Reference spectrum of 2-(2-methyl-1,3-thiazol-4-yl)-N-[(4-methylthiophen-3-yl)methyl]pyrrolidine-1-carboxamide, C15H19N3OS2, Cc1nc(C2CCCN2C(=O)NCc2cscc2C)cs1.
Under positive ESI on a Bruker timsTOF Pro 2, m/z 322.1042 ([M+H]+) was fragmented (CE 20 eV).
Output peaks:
111.0266 [0.13] "C6H7S+", 152.0533 [0.12] "C8H10NS+", 169.0799 [1.00] "C8H13N2S+", 171.0759 [0.05],
195.0591 [0.13] "C9H11N2OS+", 279.0985 [0.03], 322.1048 [0.06] "C15H20N3OS2+"
